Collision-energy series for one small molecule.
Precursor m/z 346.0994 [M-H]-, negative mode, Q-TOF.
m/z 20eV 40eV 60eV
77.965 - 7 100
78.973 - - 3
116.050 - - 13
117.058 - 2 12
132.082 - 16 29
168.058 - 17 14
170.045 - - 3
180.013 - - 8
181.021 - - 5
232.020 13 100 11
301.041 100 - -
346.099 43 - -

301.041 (C12H14ClN2O3S-) rules the low-energy spectrum, and 77.965 (NO2S-) rules the high-energy one.
Peak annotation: 301.041 C12H14ClN2O3S-; 232.020 C9H11ClNO2S-; 77.965 NO2S-
Elemental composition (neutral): C14H22ClN3O3S
Which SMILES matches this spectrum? CC(C)c1ccc(Cl)c(S(=O)(=O)NCCNC(=O)N(C)C)c1
Which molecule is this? 1-{2-[2-chloro-5-(propan-2-yl)benzenesulfonamido]ethyl}-3,3-dimethylurea
